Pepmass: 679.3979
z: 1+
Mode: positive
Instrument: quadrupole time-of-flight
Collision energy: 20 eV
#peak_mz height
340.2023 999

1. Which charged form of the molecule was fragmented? [2M+H]+
2. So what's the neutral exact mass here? 339.1947
3. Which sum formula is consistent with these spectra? C20H25N3O2
4. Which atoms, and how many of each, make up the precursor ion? C40H51N6O4+
5. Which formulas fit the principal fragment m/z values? 340.2023 C20H26N3O2+
